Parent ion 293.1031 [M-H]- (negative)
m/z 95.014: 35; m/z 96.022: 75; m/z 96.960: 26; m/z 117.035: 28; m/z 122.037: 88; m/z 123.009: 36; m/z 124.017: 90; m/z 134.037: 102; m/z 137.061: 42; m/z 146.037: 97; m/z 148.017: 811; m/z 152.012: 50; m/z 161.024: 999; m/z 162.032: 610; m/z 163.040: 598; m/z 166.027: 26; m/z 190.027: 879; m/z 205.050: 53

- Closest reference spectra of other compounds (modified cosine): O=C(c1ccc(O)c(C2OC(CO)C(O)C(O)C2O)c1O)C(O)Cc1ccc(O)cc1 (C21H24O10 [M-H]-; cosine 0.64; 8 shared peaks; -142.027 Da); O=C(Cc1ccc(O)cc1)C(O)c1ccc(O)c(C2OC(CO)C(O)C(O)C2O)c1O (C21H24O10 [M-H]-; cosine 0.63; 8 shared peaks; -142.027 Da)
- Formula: C15H18O6
- Total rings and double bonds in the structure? 7
- What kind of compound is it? Phenylpropanoids and polyketides > Isocoumarins and derivatives
- Inferred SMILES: C(c1cc2cc(OC)cc(O)c2c(=O)o1)C(O)CC(C)O
- Compound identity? 3-(2,4-dihydroxypentyl)-8-hydroxy-6-methoxyisochromen-1-one
- Which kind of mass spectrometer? Orbitrap ID-X
- Collision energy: NCE 60
